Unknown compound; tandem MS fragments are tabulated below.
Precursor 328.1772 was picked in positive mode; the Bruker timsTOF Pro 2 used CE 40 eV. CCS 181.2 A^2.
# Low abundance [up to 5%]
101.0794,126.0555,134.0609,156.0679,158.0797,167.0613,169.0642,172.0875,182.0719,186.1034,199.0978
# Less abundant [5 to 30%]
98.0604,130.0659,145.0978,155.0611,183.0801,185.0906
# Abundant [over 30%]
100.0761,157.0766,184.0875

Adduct [M+H]+ -> M = 328.1772 - 1.0073 = 327.1699 Da
At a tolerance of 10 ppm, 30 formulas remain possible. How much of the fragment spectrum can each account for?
C17H21N5O2 +1.2 ppm, 93%
C9H25N7O4S +3.2 ppm, 90%
C10H26N5O5P +8.5 ppm, 71%
C14H25N5O2S -9.1 ppm, 76%
C17H21N5O2 explains the most fragment signal, so it is taken as the formula (+1.2 ppm, 10 rings plus double bonds).
Working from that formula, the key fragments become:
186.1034 C11H12N3+, loss of C6H10N2O2
184.0875 C11H10N3+, loss of C6H12N2O2
157.0766 C10H9N2+, loss of C7H13N3O2
155.0611 C10H7N2+, loss of C7H15N3O2
145.0978 C6H13N2O2+, loss of C11H9N3
100.0761 C5H10NO+, loss of C12H12N4O; methylene-morpholinium
98.0604 C5H8NO+, loss of C12H14N4O
Interpreted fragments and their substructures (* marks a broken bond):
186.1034 *CCc1nc[nH]c1C(*)c1cccnc1
184.0875 *CCc1nc[nH]c1C(*)c1cccnc1
145.0978 *N(*)C(=O)CN1CCOCC1
100.0761 *CN1CCOCC1
Candidate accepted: O=C(CN1CCOCC1)N1CCc2nc[nH]c2C1c1cccnc1, C17H21N5O2.
Stereochemical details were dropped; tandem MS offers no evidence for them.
